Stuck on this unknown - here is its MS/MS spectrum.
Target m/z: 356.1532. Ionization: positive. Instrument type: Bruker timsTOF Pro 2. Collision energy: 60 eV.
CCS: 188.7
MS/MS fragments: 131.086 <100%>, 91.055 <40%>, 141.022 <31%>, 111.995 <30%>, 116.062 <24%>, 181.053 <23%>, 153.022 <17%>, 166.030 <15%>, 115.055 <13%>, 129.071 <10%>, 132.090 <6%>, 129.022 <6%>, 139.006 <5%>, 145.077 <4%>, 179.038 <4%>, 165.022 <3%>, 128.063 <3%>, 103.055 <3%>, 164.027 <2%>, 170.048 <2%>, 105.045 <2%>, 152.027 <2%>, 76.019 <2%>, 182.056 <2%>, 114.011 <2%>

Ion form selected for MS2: [M+H]+
What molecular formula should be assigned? C20H22ClN3O
Structure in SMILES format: O=C(Cc1ccc2c(c1)CCC2)NC1CCN(c2ncccc2Cl)C1
Which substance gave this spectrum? N-[1-(3-chloropyridin-2-yl)pyrrolidin-3-yl]-2-(2,3-dihydro-1H-inden-5-yl)acetamide
